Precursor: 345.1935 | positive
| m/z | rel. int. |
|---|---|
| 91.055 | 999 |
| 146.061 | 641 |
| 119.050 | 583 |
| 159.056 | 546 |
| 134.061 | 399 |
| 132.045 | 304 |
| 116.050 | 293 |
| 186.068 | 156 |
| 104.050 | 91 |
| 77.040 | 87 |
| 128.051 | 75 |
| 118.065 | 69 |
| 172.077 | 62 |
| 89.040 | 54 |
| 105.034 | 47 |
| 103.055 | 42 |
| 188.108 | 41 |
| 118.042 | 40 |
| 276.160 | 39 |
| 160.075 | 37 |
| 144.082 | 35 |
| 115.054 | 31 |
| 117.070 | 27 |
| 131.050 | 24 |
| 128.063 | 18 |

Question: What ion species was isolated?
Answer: [M+H]+
Question: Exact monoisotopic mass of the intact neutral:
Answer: 344.1848
Question: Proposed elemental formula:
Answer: C18H24N4O3
Question: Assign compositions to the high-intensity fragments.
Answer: 186.068 C10H8N3O+; 146.061 C9H8NO+; 134.061 C8H8NO+; 132.045 C8H6NO+; 119.050 C8H7O+; 116.050 C8H6N+; 104.050 C7H6N+; 91.055 C7H7+
Question: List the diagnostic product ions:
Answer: 91.055 = benzyl/tropylium; 77.040 = phenyl
Question: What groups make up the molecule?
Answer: amide, methoxy, benzene ring, morpholine
Question: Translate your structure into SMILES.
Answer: COCC1CN(C(=O)c2ccccc2Cn2cncn2)CC(C)(C)O1
Question: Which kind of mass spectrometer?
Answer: Bruker timsTOF Pro 2
Question: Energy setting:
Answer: 60 eV
Question: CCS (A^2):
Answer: 185.0
